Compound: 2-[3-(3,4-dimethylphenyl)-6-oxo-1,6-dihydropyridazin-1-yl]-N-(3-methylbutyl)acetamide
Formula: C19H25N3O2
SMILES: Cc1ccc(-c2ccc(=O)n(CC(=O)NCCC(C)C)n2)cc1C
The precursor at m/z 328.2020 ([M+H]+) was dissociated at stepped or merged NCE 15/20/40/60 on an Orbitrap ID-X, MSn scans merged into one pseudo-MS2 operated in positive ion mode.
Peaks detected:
158.0964 57
185.0961 62
185.1074 176
197.0710 55
198.0789 104
213.1023 999
241.0970 629
328.2019 59
